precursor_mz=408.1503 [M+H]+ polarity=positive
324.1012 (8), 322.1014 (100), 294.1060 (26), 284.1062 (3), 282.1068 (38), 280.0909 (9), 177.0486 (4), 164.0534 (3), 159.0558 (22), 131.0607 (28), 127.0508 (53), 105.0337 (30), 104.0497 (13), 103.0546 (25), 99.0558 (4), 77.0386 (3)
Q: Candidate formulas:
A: C17H29NO6S2 (-1.5 ppm), C21H21N5O2S (+3.5 ppm), C21H24F2NO3P (-7.8 ppm), C17H21F4N3O4 (-9.3 ppm); 150 CHNOPSFCl formulas within 10 ppm
Q: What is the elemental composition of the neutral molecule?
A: C21H21N5O2S
Q: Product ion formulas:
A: 322.1014 C18H16N3OS+, 294.1060 C17H16N3S+, 282.1068 C16H16N3S+, 280.0909 C16H14N3S+, 127.0508 C5H7N2O2+, 103.0546 C8H7+, 99.0558 C4H7N2O+
Q: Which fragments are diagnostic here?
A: 77.0386 = phenyl
Q: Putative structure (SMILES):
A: Cc1ccc(-n2c(SCC(=O)N3CCNC3=O)nnc2-c2ccccc2)cc1C
Q: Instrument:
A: Bruker timsTOF Pro 2
Q: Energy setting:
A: 40 eV
Q: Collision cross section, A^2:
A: 200.6
